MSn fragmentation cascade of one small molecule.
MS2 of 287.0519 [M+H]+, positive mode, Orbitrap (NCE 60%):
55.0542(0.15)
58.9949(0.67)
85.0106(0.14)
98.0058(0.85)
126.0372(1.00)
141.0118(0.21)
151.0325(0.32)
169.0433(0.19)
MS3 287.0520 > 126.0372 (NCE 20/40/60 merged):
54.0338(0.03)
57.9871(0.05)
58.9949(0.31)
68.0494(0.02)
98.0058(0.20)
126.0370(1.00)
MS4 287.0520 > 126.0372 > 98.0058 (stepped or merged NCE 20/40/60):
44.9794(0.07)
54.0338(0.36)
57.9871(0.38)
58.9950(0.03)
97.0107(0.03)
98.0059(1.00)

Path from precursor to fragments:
C11H15N2O3S2+ -(C5H7NO3S)-> C6H8NS+ -(C2H4)-> C4H4NS+
1. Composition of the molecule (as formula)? C11H14N2O3S2
2. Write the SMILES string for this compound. O=C(NS(=O)(=O)C1CCC1)c1cnc(C2CC2)s1
